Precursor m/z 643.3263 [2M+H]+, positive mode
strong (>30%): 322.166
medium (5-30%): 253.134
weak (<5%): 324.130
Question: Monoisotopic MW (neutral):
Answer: 321.1590
Question: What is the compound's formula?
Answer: C18H19N5O
Question: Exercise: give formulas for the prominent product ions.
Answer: 322.166 C18H20N5O+; 253.134 C16H17N2O+
Question: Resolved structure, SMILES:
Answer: N#CC1(c2ccc(C(=O)N3CCCC3Cn3ccnn3)cc2)CC1
Question: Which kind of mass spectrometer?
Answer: Bruker timsTOF Pro 2
Question: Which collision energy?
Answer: 20 eV
Question: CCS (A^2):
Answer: 247.2
